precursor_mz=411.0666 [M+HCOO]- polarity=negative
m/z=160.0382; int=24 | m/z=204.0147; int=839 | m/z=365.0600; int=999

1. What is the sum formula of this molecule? C14H17F3N2O2S2
2. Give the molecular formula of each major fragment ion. 365.0600 C14H16F3N2O2S2-
3. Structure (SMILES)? C1SCCSCC1(O)CNC(=O)Nc1ccc(C(F)(F)F)cc1
4. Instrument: Orbitrap ID-X
5. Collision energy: 15% (normalized)
